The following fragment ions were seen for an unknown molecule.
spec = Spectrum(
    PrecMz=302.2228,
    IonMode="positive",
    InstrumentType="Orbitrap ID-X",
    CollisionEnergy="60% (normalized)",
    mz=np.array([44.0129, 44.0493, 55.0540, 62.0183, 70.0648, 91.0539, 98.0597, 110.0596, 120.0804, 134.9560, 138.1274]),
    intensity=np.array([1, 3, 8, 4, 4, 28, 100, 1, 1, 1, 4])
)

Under [M+H]+, neutral M equals 302.2228 - 1.0073 = 301.2155 Da.
Mass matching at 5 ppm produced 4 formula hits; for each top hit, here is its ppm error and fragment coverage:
C18H27N3O +0.4 ppm, 97%
C15H28FN3O2 -3.4 ppm, 78%
C13H27F4N3 +4.7 ppm, 2%
On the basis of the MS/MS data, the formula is C18H27N3O (+0.4 ppm; 7 rings and double bonds).
Explaining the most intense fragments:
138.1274 C9H16N+, loss of C9H12N2O
98.0597 C5H8NO+, loss of C13H20N2
91.0539 C7H7+, loss of C11H21N3O; benzyl/tropylium
70.0648 C4H8N+, loss of C14H20N2O
55.0540 C4H7+, loss of C14H21N3O
Matched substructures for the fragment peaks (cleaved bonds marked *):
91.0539 *Cc1ccccc1
The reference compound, NC(=O)C1(N2CCCCC2)CCN(Cc2ccccc2)CC1, has the formula C18H27N3O.
